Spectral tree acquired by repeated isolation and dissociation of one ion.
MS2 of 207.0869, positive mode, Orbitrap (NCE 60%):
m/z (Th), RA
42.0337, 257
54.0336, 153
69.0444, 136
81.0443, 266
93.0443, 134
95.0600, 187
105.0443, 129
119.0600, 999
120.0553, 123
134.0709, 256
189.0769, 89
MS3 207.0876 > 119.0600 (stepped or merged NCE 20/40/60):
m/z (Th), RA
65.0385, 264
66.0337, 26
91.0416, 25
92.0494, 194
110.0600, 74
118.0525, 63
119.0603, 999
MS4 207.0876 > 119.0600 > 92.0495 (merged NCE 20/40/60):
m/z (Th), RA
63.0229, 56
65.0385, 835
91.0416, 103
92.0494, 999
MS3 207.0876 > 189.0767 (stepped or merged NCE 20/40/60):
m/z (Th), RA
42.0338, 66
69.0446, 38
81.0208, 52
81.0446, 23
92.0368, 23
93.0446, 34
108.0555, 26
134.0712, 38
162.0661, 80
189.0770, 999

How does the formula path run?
C9H11N4O2+ -(H2O)-> C9H9N4O+
ADDUCT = [M+H]+
FORMULA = C9H10N4O2
SMILES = Cc1nn(C)c(-n2cccn2)c1C(=O)O
